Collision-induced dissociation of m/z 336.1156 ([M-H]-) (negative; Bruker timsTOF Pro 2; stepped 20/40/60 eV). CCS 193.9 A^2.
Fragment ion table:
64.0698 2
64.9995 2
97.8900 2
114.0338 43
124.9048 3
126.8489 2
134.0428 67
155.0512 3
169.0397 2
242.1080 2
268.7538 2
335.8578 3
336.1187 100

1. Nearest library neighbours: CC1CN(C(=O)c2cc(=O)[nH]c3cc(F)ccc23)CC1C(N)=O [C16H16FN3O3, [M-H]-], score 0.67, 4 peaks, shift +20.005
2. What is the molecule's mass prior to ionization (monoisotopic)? 337.1227
3. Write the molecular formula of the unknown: C19H16FN3O2
4. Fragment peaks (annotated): 134.0428 C8H5FN-; 114.0338 C8H4N-
5. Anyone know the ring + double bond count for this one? 13
6. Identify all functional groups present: amide; lactam; benzene ring; indole; aryl fluoride
7. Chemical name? 4-fluoro-N-(1-methyl-2-oxo-1,2,3,4-tetrahydroquinolin-6-yl)-1H-indole-2-carboxamide
8. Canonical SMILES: CN1C(=O)CCc2cc(NC(=O)c3cc4c(F)cccc4[nH]3)ccc21
